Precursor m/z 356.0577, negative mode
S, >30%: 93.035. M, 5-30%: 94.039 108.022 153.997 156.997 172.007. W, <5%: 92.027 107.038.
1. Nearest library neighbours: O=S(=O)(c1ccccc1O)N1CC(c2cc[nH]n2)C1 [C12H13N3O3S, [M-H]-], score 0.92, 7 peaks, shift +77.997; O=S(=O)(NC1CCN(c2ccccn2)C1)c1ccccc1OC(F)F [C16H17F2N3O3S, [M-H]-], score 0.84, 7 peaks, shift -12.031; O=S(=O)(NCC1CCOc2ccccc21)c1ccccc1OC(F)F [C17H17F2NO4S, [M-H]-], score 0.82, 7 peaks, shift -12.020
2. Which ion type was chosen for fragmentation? [M-H]-
3. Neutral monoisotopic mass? 357.0646
4. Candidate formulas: C16H14F3NO3S (+0.9 ppm), C13H21ClFNO3S2 (+4.0 ppm), C9H15ClF2N7O2P (-8.9 ppm); 123 CHNOPSFCl formulas within 10 ppm
5. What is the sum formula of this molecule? C16H14F3NO3S
6. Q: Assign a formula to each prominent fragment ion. 172.007 C6H6NO3S-, 156.997 C6H5O3S-, 153.997 C6H4NO2S-, 93.035 C6H5O-, 92.027 C6H4O-
7. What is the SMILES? O=S(=O)(NC1CCc2cc(F)ccc21)c1ccccc1OC(F)F
8. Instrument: Bruker timsTOF Pro 2
9. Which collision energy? 60 eV
10. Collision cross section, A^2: 171.6
